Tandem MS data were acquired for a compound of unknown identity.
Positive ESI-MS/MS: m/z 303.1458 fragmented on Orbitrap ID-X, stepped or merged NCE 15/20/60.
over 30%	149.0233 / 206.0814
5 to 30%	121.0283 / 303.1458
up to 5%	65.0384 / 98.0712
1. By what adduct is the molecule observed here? [M+H]+
2. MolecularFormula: C15H18N4O3
3. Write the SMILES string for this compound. Cc1nc(C)n(C(C)CNC(=O)c2ccc3c(c2)OCO3)n1
